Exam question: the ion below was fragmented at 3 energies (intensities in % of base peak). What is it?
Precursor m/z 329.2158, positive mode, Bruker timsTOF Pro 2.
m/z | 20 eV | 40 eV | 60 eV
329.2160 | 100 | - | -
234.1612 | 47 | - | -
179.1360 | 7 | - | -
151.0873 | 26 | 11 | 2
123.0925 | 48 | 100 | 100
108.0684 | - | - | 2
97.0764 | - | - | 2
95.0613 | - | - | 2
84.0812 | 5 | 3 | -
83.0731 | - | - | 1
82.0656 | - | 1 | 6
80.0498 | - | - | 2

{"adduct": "[M+H]+", "fragments": "234.1612 C13H20N3O+; 151.0873 C8H11N2O+", "formula": "C16H26F2N4O", "smiles": "Cc1n[nH]c(C)c1C(C)C(=O)N1CCC(N(C)CC(F)F)CC1", "name": "1-{4-[(2,2-difluoroethyl)(methyl)amino]piperidin-1-yl}-2-(3,5-dimethyl-1H-pyrazol-4-yl)propan-1-one"}
